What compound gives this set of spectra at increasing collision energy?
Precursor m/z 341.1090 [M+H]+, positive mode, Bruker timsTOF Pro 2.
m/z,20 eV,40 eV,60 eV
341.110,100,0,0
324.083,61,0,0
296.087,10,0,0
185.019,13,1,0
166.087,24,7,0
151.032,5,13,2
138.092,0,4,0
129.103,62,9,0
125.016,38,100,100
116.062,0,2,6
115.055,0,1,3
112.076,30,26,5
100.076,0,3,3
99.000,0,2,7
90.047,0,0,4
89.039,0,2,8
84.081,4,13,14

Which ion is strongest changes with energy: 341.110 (C16H22ClN2O2S+) at the low end, 125.016 (C5H5N2S+) at the high end.
Peak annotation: 324.083 C16H19ClNO2S+, 185.019 C9H10ClS+, 166.087 C9H12NO2+, 151.032 C7H7N2S+, 129.103 C6H13N2O+, 125.016 C5H5N2S+, 112.076 C6H10NO+, 84.081 C5H10N+
Formula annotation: C16H21ClN2O2S
Inferred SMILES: C(=O)(C(C)SCc1cccc(Cl)c1)N1CCCC(C(N)=O)C1
